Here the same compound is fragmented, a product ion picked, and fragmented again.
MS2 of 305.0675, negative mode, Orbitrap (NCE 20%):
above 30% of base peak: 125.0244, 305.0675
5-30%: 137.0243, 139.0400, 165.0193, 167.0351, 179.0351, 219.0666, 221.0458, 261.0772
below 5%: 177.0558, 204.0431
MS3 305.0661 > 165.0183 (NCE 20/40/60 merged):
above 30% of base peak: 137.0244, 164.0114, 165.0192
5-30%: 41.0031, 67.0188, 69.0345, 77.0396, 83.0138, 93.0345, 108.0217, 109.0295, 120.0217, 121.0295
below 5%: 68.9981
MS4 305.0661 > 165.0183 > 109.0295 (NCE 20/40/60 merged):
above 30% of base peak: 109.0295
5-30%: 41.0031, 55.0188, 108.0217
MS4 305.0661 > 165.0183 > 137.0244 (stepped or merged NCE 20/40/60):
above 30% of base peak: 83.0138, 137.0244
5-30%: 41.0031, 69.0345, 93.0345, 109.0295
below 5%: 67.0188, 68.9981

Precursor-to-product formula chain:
C15H13O7- -(C7H8O3)-> C8H5O4- -(C2O2)-> C6H5O2-
C15H13O7- -(C7H8O3)-> C8H5O4- -(CO)-> C7H5O3-
Ionized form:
[M-H]-
Formula:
C15H14O7
Biosynthesis-based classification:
Shikimates and Phenylpropanoids / Flavonoids / Flavan-3-ols
Proper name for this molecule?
(+)-Gallocatechin
What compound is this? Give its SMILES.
O1c2cc(O)cc(O)c2CC(O)C1c1cc(O)c(O)c(O)c1
From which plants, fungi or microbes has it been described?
Camellia sinensis, Vitis vinifera, Acacia mearnsii and others
